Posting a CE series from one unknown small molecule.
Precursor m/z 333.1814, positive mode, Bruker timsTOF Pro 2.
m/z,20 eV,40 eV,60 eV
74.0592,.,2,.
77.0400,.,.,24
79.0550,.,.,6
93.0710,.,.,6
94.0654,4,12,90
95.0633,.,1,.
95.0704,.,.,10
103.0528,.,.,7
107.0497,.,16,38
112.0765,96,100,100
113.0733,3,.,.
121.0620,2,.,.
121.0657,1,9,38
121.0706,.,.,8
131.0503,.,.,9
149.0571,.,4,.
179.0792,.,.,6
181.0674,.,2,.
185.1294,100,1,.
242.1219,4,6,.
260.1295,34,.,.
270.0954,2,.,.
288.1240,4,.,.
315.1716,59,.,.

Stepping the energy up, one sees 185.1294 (C9H17N2O2+) lose its lead to 112.0765 (C6H10NO+).
{"adduct": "[M+H]+", "formula": "C18H24N2O4", "smiles": "CN(C)C(=O)C1CC2OCCC2N1C(=O)CCc1ccccc1O"}
